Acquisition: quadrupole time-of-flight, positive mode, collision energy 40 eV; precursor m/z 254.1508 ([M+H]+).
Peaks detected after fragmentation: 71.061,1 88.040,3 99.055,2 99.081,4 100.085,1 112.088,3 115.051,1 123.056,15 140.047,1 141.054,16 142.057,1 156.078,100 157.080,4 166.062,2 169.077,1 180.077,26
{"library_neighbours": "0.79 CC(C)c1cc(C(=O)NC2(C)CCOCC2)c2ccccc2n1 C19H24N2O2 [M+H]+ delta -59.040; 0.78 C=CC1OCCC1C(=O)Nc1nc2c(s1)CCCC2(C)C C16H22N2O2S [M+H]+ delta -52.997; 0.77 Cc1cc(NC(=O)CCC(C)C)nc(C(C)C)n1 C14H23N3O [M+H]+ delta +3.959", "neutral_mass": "253.1426", "candidate_formulas": "C12H19N3O3 (+3.5 ppm), C11H24ClNO3 (-3.7 ppm), C10H21F2N3S (+4.3 ppm), C7H20ClN7O (+6.9 ppm); 9 CHNOPSFCl formulas within 10 ppm", "formula": "C12H19N3O3", "smiles": "Cn1cc(NC(=O)CC(C)(C)C)c(=O)n(C)c1=O", "name": "N-(1,3-dimethyl-2,4-dioxo-1,2,3,4-tetrahydropyrimidin-5-yl)-3,3-dimethylbutanamide"}
